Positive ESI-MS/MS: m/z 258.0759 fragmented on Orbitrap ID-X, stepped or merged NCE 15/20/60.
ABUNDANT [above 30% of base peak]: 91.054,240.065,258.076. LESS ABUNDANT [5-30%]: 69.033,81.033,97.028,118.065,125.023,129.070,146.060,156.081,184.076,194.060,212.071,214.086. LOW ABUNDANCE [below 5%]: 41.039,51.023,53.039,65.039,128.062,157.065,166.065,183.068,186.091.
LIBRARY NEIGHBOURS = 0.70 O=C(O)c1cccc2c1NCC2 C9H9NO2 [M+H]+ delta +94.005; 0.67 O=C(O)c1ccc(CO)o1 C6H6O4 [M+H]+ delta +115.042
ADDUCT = [M+H]+
CANDIDATE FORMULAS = C14H11NO4 (-0.7 ppm), C7H11N7O2S (-3.4 ppm), C9H14F3NO2S (-4.3 ppm); 12 CHNOPSFCl formulas within 5 ppm
FORMULA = C14H11NO4
RDBE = 10
SMILES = O=C(O)c1occc1CN1C(=O)Cc2ccccc21
